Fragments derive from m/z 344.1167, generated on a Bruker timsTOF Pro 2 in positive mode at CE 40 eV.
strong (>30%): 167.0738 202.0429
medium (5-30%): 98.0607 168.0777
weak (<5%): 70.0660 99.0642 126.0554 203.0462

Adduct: [M+H]+
Neutral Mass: 343.1088
Fragments: 202.0429 C12H9ClN+, 167.0738 C12H9N+, 98.0607 C5H8NO+
Formula: C18H18ClN3O2
Smiles: O=C(CN1CCCC1=O)NC(c1cccc(Cl)c1)c1ccccn1
